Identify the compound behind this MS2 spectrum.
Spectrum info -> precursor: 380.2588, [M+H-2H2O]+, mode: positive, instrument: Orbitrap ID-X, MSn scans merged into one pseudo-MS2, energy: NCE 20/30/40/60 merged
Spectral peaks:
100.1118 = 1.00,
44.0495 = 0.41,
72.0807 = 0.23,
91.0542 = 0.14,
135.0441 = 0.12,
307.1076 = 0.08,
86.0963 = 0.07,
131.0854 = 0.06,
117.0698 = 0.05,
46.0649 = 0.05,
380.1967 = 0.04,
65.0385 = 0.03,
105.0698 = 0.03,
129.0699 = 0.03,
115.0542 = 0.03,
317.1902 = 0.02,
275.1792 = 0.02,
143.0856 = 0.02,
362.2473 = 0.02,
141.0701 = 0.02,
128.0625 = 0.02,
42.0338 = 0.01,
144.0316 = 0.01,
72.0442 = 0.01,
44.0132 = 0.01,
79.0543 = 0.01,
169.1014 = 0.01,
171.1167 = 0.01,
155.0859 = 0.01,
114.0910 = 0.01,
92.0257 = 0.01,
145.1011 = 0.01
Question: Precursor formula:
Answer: C25H34NO2+
Question: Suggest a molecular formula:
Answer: C25H37NO4
Question: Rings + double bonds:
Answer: 8
Question: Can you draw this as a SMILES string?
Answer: CCNC(=O)CCCC=CCC1C(O)CC(O)C1C=CC(O)CCc1ccccc1
Question: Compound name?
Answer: Bimatoprost
